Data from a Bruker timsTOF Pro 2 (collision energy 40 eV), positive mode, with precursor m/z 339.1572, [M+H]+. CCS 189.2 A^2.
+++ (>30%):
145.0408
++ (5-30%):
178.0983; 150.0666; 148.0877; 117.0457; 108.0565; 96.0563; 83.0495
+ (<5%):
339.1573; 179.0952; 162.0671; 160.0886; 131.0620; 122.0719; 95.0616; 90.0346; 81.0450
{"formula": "C17H18N6O2", "smiles": "O=C(NC1CCOCC1Nc1ccncn1)c1ccn2cncc2c1"}
